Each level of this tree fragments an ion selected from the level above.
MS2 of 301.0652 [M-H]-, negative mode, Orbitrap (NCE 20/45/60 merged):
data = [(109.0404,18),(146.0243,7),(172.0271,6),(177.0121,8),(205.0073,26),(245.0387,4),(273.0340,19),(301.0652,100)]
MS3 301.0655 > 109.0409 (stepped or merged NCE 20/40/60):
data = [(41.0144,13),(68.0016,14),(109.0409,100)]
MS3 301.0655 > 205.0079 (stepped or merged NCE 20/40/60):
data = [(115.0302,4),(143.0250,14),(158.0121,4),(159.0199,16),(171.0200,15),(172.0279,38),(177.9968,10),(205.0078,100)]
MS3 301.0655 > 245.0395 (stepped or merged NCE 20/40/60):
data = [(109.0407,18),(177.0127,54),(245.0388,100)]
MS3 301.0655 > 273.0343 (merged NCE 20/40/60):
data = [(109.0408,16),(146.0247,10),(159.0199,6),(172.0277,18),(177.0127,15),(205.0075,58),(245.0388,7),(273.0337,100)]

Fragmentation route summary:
C15H13N2O3S- -(C6H8O)-> C9H5N2O2S-
C15H13N2O3S- -(C3H4O)-> C12H9N2O2S-
C15H13N2O3S- -(C2H4)-> C13H9N2O3S-
formula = C15H14N2O3S
smiles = O=C(Nc1nc(-c2ccc3c(c2)OCCO3)cs1)C1CC1
name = N-[4-(2,3-dihydro-1,4-benzodioxin-6-yl)-1,3-thiazol-2-yl]cyclopropanecarboxamide
